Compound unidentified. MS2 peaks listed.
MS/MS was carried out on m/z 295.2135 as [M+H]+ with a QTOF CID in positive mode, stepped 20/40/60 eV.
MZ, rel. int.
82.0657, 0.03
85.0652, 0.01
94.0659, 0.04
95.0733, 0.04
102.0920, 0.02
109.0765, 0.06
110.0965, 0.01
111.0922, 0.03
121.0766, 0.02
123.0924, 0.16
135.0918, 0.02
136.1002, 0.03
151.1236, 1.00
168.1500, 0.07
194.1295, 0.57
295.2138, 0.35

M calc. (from [M+H]+): 295.2135 - 1.0073 = 294.2062 Da
Neutral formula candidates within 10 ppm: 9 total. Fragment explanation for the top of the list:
C8H26N10S -0.1 ppm, 4%
C15H26N4O2 +2.2 ppm, 98%
C8H23FN10O +7.4 ppm, 83%
The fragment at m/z 168.1500 argues against C8H23FN10O, since only C15H26N4O2 gives a fit, namely C9H18N3+.
Going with C15H26N4O2 here - most fragments fit it, +2.2 ppm off, RDBE 5.
Product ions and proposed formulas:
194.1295 C10H16N3O+, loss of C5H11NO
168.1500 C9H18N3+, loss of C6H9NO2
151.1236 C9H15N2+, loss of C6H12N2O2
123.0924 C7H11N2+, loss of C8H16N2O2
109.0765 C6H9N2+, loss of C9H18N2O2
Pretty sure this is Cc1nn(C)c(C)c1CC(C)NC(=O)NC1CCCOC1 - formula checks out as C15H26N4O2.
A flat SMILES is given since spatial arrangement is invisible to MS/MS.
